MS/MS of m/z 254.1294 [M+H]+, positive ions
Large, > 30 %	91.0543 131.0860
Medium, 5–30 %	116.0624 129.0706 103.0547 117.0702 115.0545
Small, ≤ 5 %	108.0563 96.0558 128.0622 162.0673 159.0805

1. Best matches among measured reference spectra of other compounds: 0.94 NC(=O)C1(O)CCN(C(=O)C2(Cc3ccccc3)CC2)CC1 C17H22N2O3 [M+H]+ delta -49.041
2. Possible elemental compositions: C15H15N3O (+2.4 ppm), C7H19N5O3S (+5.0 ppm), C10H21FNO3P (-8.6 ppm); 11 CHNOPSFCl formulas within 10 ppm
3. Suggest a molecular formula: C15H15N3O
4. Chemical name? 1-benzyl-N-(pyrazin-2-yl)cyclopropane-1-carboxamide
5. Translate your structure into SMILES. O=C(Nc1cnccn1)C1(Cc2ccccc2)CC1
6. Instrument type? Bruker timsTOF Pro 2
7. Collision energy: 40 eV
8. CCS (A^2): 162.8
